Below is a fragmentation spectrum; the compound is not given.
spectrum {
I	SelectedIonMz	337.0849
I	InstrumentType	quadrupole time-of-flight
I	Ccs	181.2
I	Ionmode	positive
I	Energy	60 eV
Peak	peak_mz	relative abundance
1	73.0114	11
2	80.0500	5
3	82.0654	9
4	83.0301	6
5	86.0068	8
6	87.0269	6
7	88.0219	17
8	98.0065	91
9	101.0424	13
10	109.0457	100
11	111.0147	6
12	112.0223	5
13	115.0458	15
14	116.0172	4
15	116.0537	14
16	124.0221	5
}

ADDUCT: [M+H]+
FORMULA: C16H17FN2OS2
SMILES: O=C(c1cnc(Cc2ccc(F)cc2)s1)N1CCCSCC1
